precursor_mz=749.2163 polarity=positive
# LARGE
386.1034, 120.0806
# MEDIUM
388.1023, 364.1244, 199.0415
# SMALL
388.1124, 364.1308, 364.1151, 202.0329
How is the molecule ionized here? [2M+Na]+. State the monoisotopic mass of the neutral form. 363.1140. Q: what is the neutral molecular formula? C18H21NO5S. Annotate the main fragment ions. 386.1034 C18H21NNaO5S+, 199.0415 C9H11O3S+, 120.0806 C8H10N+. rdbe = 9. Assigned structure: COc1cc(C)c(S(=O)(=O)NC(Cc2ccccc2)C(=O)O)cc1C. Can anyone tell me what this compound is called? (2S)-2-(4-methoxy-2,5-dimethylbenzenesulfonamido)-3-phenylpropanoic acid. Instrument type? Bruker timsTOF Pro 2. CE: 40 eV. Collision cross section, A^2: 267.6.
